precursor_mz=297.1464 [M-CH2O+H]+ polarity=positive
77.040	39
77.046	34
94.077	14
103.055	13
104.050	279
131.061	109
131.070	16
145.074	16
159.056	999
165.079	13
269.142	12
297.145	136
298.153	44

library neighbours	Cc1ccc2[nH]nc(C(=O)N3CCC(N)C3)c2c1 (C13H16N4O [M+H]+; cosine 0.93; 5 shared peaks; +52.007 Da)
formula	C16H18N6O2
smiles	COC1CN(C(=O)c2cc(C)cc3c[nH]nc23)CC1c1c[nH]nn1
instrument	Bruker timsTOF Pro 2
collision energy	stepped 20/40/60 eV
ccs	169.0
